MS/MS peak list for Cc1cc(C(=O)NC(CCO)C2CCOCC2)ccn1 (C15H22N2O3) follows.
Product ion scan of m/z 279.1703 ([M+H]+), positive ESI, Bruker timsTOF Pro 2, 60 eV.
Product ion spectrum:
+++ above 30% of base peak:
93.0574,94.0655,109.0765,137.0712
++ 5-30%:
78.0343,92.0499,110.0605,119.0606
CCS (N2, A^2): 175.2
